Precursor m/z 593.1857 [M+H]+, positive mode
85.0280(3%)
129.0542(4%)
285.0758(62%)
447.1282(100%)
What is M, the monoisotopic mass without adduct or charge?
592.1792
Top-ranked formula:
C28H32O14
Which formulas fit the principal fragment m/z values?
447.1282 C22H23O10+, 285.0758 C16H13O5+, 129.0542 C6H9O3+, 85.0280 C4H5O2+
Losses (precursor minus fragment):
C6H10O4 (an anhydro-deoxyhexose) to 447.1282
Class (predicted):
Isoflavonoids / Isoflavonoid O-glycosides
Which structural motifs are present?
phenol; alcohol; methoxy; glycoside; benzene ring
Annotation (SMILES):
COc1ccc(-c2coc3cc(OC4OC(COC5OC(C)C(O)C(O)C5O)C(O)C(O)C4O)cc(O)c3c2=O)cc1
Which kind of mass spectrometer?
Orbitrap ID-X
Collision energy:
15% (normalized)
